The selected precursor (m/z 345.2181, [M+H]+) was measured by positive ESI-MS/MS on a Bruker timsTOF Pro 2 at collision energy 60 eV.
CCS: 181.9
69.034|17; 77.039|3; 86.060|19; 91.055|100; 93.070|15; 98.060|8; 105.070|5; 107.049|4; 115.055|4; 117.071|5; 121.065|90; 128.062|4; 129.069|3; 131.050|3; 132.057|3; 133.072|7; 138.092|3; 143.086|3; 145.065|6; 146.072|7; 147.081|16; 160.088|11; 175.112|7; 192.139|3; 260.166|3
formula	C20H28N2O3
fragments	121.065 C8H9O+; 91.055 C7H7+; 86.060 C4H8NO+
diagnostic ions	91.055 = benzyl/tropylium
smiles	COc1ccccc1CC1CCCN1C(=O)CCCNC(=O)C1CC1
